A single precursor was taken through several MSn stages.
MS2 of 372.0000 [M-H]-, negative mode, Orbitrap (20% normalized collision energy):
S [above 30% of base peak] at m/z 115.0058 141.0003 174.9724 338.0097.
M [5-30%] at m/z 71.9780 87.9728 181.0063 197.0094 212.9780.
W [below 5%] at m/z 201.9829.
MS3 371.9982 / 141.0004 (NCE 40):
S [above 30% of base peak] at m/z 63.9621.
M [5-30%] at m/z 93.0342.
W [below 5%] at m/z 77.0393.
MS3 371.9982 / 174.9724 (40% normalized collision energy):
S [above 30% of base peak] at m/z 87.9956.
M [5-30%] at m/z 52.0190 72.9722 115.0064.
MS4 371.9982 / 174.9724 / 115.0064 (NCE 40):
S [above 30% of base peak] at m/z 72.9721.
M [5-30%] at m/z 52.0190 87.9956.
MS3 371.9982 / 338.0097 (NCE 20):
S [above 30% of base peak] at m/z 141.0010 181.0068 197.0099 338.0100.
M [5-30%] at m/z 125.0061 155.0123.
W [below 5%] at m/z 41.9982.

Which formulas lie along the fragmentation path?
C12H11ClN5O3S2-, minus H2S gives C12H9ClN5O3S-
Which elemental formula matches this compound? C12H12ClN5O3S2
Tentative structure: Cn1ncc(Cl)c1C(=O)NC(=S)NNS(=O)(=O)c1ccccc1
